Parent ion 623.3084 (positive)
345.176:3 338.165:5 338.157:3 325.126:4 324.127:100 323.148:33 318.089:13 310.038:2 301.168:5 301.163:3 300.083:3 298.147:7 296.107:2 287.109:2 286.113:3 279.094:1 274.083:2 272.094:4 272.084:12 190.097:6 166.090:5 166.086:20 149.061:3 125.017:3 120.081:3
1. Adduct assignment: [2M+Na]+
2. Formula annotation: C16H20N4O2
3. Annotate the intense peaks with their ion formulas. 323.148 C16H20N4NaO2+; 190.097 C10H12N3O+
4. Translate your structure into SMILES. Cc1ccccc1-c1nc(CNC(=O)NC2CC(C)C2)no1
5. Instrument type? Bruker timsTOF Pro 2
6. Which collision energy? 40 eV
7. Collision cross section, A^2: 243.3
